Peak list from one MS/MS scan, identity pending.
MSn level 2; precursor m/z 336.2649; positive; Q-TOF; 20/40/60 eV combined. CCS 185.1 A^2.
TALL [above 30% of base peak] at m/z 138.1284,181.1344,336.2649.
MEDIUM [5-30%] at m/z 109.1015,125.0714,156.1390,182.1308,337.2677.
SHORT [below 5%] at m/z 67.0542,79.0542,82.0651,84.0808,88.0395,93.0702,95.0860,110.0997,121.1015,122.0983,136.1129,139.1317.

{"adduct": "[M+H]+", "formula": "C19H33N3O2", "groups": "alcohol; tertiary amine; urea; piperidine", "smiles": "C=C(C)CN1CCC(NC(=O)N2CCC3(O)CCCCC3C2)CC1"}
